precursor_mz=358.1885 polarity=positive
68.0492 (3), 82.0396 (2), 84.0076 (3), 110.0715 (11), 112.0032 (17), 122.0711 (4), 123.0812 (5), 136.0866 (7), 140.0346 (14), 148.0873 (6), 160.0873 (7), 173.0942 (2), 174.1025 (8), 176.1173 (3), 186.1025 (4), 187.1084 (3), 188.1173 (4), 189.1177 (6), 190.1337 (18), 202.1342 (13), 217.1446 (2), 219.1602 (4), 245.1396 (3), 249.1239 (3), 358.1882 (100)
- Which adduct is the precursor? [M+H]+
- Neutral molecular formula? C18H23N5O3
- Major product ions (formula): 190.1337 C11H16N3+; 140.0346 C6H6NO3+; 112.0032 C4H2NO3+
- Best-matching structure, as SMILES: CCOc1cc(C(=O)N2CC(c3nc(C4CC4)n[nH]3)C(C3CC3)C2)on1
- So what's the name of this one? 3-cyclopropyl-5-[(3R,4R)-4-cyclopropyl-1-(3-ethoxy-1,2-oxazole-5-carbonyl)pyrrolidin-3-yl]-1H-1,2,4-triazole
- Instrument: Bruker timsTOF Pro 2
- CE: 20/40/60 eV combined
- Collision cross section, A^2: 190.1
